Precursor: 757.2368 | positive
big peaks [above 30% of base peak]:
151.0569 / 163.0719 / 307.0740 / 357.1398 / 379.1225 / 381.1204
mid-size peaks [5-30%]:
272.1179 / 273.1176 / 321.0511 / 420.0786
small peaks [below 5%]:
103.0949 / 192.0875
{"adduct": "[2M+H]+", "neutral_mass": "378.1162", "formula": "C17H19FN4O3S", "smiles": "CC(C)S(=O)(=O)N(Cc1cc(-c2cnn(C)c2)no1)c1ccccc1F", "instrument": "Bruker timsTOF Pro 2", "collision_energy": "40 eV", "ccs": "255.5"}
